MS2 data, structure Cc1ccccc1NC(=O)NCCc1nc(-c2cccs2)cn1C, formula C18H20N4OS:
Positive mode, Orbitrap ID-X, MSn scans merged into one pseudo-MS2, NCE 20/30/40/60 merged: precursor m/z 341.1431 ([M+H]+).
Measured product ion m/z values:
234.0696 100
191.0637 39
178.0559 33
208.0903 19
138.0371 12
341.1432 11
179.0638 9
177.0481 7
163.0324 3
97.0105 3
